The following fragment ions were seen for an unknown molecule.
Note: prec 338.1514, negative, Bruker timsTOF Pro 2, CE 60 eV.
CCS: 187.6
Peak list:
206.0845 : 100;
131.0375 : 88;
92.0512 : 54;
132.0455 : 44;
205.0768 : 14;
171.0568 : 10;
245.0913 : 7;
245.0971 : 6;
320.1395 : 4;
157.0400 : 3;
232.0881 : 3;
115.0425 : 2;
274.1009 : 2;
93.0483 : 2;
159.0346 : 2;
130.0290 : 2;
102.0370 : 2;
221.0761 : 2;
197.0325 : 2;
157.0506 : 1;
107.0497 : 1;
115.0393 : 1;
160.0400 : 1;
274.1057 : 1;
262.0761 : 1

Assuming [M-H]-, subtracting the adduct gives 338.1514 + 1.0073 = 339.1587 Da for the neutral.
Only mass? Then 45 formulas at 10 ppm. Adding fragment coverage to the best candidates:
C19H21N3O3 +1.1 ppm, 97%
C16H22FN3O4 -2.2 ppm, 65%
C13H22N7O2P +4.2 ppm, 97%
C12H18FN9O2 +5.7 ppm, 97%
C16H25N3O3S -8.8 ppm, 92%
Parsimony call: C19H21N3O3 (+1.1 ppm, RDBE 11) beats C13H22N7O2P, which covers the fragments equally but needs more heteroatom kinds.
Top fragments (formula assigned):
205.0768 C14H9N2-, loss of C5H11NO3
171.0568 C10H7N2O-, loss of C9H13NO2
132.0455 C8H6NO-, loss of C11H14N2O2
131.0375 C8H5NO-, loss of C11H15N2O2
92.0512 C6H6N-, loss of C13H14N2O3
Give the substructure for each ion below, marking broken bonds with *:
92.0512 *c1cncc(C)c1
Everything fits Cc1cncc(C(=O)Nc2cc(C(=O)N3CCOCC3)ccc2C)c1, a C19H21N3O3 molecule.
